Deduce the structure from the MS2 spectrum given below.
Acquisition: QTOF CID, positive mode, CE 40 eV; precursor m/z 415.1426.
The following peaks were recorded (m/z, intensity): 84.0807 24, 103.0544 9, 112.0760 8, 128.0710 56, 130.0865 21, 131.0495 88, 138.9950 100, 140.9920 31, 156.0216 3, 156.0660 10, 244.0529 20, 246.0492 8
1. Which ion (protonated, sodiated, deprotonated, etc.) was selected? [M+H]+
2. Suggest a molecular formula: C22H23ClN2O4
3. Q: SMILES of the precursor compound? O=C(NC(CC(=O)N1CCCC(C(=O)O)C1)c1ccccc1)c1ccccc1Cl
4. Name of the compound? 1-{3-[(2-chlorophenyl)formamido]-3-phenylpropanoyl}piperidine-3-carboxylic acid
